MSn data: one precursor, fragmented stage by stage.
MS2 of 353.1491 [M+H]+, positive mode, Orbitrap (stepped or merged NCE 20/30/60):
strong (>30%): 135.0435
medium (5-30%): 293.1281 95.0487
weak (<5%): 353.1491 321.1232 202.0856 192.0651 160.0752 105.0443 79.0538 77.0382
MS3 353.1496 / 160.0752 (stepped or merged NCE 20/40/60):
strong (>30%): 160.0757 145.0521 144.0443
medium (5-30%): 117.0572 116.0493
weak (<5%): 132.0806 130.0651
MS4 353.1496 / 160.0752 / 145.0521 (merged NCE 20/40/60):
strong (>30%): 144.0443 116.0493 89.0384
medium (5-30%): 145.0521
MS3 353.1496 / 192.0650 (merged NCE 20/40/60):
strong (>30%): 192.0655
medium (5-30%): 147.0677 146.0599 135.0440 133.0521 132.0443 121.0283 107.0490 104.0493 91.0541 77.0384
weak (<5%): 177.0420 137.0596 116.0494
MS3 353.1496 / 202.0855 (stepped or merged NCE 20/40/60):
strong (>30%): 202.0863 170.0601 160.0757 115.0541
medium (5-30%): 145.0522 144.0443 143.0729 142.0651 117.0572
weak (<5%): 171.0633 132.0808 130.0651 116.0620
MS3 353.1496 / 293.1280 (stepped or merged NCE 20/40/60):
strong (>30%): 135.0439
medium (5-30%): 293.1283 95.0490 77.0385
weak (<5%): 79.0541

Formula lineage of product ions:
C20H21N2O4+, minus C10H11NO3 gives C10H10NO+, minus CH3 gives C9H7NO+
C20H21N2O4+, minus C10H11NO gives C10H10NO3+
C20H21N2O4+, minus C8H9NO2 gives C12H12NO2+
C20H21N2O4+, minus C2H4O2 gives C18H17N2O2+
Q: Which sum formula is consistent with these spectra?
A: C20H20N2O4
Q: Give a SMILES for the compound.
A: COC(=O)C(Cc1c[nH]c2ccccc12)NC(=O)c1ccccc1OC
